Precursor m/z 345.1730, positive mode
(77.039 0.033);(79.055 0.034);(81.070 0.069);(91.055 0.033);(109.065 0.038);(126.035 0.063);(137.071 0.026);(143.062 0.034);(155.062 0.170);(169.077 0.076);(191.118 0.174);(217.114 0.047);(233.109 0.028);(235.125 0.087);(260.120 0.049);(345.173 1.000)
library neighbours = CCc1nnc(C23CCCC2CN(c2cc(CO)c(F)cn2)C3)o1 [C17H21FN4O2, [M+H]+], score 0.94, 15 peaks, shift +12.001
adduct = [M+H]+
neutral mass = 344.1649
candidate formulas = C12H27Cl2FN6 (-0.3 ppm), C12H29ClN4O3S (+2.4 ppm), C18H21FN4O2 (+2.5 ppm), C14H29FO6S (-3.4 ppm), C19H30Cl2O (-4.8 ppm); 54 CHNOPSFCl formulas within 10 ppm
formula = C18H21FN4O2
smiles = OCc1cc(N2CC3CCCC3(c3nnc(C4CC4)o3)C2)ncc1F
instrument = Bruker timsTOF Pro 2
collision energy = 20/40/60 eV combined
ccs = 183.4
